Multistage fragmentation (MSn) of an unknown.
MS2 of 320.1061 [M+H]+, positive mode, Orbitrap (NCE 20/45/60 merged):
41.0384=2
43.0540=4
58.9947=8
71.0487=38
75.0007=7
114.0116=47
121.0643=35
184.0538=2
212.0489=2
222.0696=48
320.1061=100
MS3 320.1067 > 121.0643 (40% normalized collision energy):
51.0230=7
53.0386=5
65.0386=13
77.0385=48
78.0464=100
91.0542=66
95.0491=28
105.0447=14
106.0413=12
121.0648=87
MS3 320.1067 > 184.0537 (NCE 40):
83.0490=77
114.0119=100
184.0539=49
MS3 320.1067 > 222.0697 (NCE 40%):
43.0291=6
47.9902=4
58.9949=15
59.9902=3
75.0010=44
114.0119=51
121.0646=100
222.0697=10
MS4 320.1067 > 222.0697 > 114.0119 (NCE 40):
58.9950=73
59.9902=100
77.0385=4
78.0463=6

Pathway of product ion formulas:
C15H18N3O3S+ -(C7H9N3O2S)-> C8H9O+
C15H18N3O3S+ -(C8H8O2)-> C7H10N3OS+
C15H18N3O3S+ -(C5H6O2)-> C10H12N3OS+ -(C7H8O)-> C3H4N3S+
Q: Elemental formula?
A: C15H17N3O3S
Q: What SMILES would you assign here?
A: COc1ccc(Cc2nnc(NC(=O)C3CCCO3)s2)cc1
